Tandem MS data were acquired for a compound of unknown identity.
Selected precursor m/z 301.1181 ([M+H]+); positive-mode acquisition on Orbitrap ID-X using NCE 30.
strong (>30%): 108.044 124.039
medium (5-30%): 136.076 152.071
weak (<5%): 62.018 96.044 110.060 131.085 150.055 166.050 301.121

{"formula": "C16H16N2O4", "rdbe": "10", "groups": "amide, phenol, benzene ring", "smiles": "CC(=O)Nc1ccc(Oc2ccc(NC(C)=O)cc2O)cc1"}
